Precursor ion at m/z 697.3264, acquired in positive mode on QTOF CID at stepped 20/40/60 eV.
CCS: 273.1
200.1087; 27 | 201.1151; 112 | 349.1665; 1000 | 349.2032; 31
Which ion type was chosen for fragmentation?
[2M+H]+
State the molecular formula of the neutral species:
C20H20N4O2
Precursor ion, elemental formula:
C40H41N8O4+
Which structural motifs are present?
carboxylic acid, tertiary amine, benzene ring
What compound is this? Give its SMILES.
Cc1ccccc1C(C(=O)O)N1CCn2c(nnc2-c2ccccc2)C1
